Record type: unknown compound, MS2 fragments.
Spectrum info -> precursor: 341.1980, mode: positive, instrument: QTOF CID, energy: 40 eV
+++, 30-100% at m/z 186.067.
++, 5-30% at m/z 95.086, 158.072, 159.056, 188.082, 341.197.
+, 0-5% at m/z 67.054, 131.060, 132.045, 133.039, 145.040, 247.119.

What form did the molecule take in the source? [M+H]+. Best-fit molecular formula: C19H24N4O2. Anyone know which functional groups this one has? amide; pyridine; morpholine; pyrazole. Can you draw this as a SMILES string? Cn1cc(-c2ncccc2C(=O)N2CCOC3(CCCCC3)C2)cn1.
